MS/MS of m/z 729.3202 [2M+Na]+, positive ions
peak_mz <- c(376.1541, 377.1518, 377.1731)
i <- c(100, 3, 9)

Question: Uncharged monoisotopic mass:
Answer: 353.1652
Question: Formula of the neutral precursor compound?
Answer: C19H20FN5O
Question: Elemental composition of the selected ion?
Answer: C38H40F2N10NaO2+
Question: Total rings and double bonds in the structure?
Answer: 12
Question: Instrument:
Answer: Bruker timsTOF Pro 2
Question: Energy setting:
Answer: 40 eV
Question: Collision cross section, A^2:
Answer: 263.6
